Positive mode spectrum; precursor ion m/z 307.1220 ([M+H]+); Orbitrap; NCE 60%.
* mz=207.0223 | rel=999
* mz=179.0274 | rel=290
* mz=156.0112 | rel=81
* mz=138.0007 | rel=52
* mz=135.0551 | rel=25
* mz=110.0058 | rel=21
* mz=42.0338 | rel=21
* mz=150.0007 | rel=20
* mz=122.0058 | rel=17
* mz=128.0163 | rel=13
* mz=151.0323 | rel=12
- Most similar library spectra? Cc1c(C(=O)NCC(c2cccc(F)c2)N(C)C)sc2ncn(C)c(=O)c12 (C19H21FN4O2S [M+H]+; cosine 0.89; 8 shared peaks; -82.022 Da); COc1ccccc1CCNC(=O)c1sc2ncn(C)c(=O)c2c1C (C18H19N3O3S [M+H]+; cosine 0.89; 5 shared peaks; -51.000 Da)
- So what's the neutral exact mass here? 306.1150
- Possible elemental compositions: C14H18N4O2S (-1.1 ppm), C11H16F2N4O4 (+2.5 ppm), C10H21ClF2N2O4 (-3.5 ppm), C16H19ClN2O2 (+4.0 ppm); 22 CHNOPSFCl formulas within 5 ppm
- Provide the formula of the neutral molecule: C14H18N4O2S
- Which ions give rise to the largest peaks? 207.0223 C9H7N2O2S+; 179.0274 C8H7N2OS+
- Structural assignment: Cc1c(C(=O)N2CCN(C)CC2)sc2ncn(C)c(=O)c12
